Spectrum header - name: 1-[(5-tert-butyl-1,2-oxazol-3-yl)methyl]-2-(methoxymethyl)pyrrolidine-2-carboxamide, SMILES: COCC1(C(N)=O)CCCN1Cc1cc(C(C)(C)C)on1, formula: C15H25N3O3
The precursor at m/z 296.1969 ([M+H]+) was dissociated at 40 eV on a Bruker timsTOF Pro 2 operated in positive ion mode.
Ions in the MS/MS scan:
big peaks [>30%]: [95.073 [C6H9N+] 98.061 [C5H8NO+] 113.084 [C6H11NO+] 114.092 [C6H12NO+] 126.092 [C7H12NO+] 251.176 [C14H23N2O2+]]
mid-size peaks [5-30%]: [96.081 [C6H10N+] 219.150 [C13H19N2O+]]
